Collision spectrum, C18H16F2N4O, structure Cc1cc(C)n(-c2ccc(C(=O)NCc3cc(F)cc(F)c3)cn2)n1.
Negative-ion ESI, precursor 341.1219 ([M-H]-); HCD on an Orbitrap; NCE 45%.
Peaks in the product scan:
172.0873 100 C10H10N3-
168.0258 34
140.0308 5 C7H4F2N-
138.0153 9
113.0202 18 C6H3F2-
95.0608 97 C5H7N2-
